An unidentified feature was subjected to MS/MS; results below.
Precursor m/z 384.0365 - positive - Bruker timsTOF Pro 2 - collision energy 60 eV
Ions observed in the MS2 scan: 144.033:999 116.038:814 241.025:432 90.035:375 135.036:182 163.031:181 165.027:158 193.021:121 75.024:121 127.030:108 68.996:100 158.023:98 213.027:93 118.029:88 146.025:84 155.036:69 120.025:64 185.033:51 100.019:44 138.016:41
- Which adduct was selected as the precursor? [M+H]+
- what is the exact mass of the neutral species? 383.0285
- Fragment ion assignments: 213.027 C9H4F3N2O+; 185.033 C8H4F3N2+; 158.023 C9H4NO2+; 118.029 C7H4NO+
- m/z 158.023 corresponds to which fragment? C9H4NO2+
- Candidate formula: C16H9ClF3N3O3
- What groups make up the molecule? amide, phenol, benzene ring, trifluoromethyl, aryl chloride
- Annotation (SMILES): O=C(Nc1cccc(Cl)c1O)c1ccc(-c2noc(C(F)(F)F)n2)cc1
